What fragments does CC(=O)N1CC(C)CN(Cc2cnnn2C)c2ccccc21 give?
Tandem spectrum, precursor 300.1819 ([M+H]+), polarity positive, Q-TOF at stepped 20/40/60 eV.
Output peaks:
m/z:119.0609 | y:95
m/z:130.0656 | y:24
m/z:131.0618 | y:42
m/z:132.0711 | y:30
m/z:133.0766 | y:60
m/z:145.0774 | y:33
m/z:146.0847 | y:58
m/z:147.0919 | y:30
m/z:161.1077 | y:39
m/z:173.1072 | y:72
m/z:175.1233 | y:100
m/z:186.1050 | y:27
m/z:187.1217 | y:51
m/z:199.1232 | y:42
m/z:204.1263 | y:52
m/z:217.1341 | y:71
m/z:230.1656 | y:53
m/z:241.1340 | y:35
m/z:300.1826 | y:27
